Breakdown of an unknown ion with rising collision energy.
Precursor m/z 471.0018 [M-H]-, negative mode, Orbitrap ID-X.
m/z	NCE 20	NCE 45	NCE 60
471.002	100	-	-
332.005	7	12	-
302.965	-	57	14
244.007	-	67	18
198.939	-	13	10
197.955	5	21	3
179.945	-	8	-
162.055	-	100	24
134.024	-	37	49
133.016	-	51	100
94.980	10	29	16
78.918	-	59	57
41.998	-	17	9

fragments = 244.007 C12H6NO3S-, 197.955 C7H5BrNO-, 162.055 C9H8NO2-, 78.918 Br-, 41.998 CNO-
formula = C21H17BrN2O4S
smiles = CCOc1cc(C=NNC(=O)c2ccc(Br)cc2)ccc1OC(=O)c1cccs1
